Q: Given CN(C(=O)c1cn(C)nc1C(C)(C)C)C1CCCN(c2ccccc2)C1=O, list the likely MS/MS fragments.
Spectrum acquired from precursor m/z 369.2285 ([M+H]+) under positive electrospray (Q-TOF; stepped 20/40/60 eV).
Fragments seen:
Major: m/z 165.103
Moderate: m/z 369.229 123.056 109.040
Minor: m/z 147.092 150.079 122.084 146.097
